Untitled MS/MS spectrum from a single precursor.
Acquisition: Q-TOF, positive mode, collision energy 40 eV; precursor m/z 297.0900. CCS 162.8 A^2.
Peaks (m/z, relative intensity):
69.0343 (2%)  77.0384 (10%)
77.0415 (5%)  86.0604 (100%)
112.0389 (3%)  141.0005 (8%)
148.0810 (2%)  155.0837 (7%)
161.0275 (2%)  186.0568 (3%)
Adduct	[M+H-NH3]+
Formula	C13H19N3O4S
Groups	amide, urea, benzene ring
Smiles	NC(=O)CCCNC(=O)NCCS(=O)(=O)c1ccccc1
